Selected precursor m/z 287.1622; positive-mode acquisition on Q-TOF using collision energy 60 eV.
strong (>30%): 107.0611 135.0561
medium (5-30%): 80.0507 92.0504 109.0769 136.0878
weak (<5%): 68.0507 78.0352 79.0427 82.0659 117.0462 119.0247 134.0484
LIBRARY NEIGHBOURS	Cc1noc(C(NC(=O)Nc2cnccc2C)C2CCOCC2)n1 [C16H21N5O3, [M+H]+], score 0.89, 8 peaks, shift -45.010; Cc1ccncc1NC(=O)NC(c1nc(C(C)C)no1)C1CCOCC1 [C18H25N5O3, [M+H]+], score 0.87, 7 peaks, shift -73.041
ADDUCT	[M+H]+
FORMULA	C14H18N6O
FRAGMENTS	136.0878 C7H10N3+; 135.0561 C7H7N2O+; 109.0769 C6H9N2+; 107.0611 C6H7N2+; 92.0504 C6H6N+; 80.0507 C5H6N+; 79.0427 C5H5N+; 78.0352 C5H4N+
GROUPS	urea, pyridine
SMILES	Cc1nc2n(n1)CCCC2NC(=O)Nc1cnccc1C
NAME	3-{2-methyl-5H,6H,7H,8H-[1,2,4]triazolo[1,5-a]pyridin-8-yl}-1-(4-methylpyridin-3-yl)urea
